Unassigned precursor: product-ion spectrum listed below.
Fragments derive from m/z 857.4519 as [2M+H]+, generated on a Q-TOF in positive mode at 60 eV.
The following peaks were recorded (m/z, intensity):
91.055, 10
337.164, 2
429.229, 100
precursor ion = C52H57N8O4+
formula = C26H28N4O2
rdbe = 15
smiles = C(c1ccccc1)N1CCC2(CCN(C(=O)c3ccc4c(=O)n5c(nc4c3)CCC5)C2)C1
